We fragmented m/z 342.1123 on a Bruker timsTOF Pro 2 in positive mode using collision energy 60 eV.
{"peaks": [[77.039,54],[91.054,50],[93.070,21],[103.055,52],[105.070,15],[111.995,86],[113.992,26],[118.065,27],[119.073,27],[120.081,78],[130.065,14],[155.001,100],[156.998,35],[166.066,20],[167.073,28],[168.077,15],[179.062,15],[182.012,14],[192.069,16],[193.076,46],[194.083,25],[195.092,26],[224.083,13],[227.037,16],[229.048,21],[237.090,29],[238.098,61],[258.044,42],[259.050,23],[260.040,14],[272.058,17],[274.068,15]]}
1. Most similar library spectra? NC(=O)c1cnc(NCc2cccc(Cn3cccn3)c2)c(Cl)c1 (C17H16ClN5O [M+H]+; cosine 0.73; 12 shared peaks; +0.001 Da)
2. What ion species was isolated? [M+H]+
3. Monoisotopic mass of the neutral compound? 341.1043
4. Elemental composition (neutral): C17H16ClN5O
5. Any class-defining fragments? 91.054 = benzyl/tropylium, 77.039 = phenyl
6. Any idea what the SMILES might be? NC(=O)c1cnc(NCc2cccc(Cn3ccnc3)c2)c(Cl)c1
